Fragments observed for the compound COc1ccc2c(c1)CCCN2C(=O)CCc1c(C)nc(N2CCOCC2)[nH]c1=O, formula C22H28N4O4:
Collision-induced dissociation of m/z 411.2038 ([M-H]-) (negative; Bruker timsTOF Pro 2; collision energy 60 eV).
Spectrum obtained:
125.0353 2
137.0377 4
146.0613 54
147.0696 100
150.0678 2
150.0713 3
162.0662 6
164.0835 3
176.0812 11
190.0977 2
202.0974 4
206.0913 3
206.0962 3
218.0929 3
230.0912 4
233.0813 6
